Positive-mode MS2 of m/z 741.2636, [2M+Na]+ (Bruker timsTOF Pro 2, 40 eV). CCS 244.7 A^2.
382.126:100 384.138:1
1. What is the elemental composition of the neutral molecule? C19H21NO6
2. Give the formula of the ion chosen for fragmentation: C38H42N2NaO12+
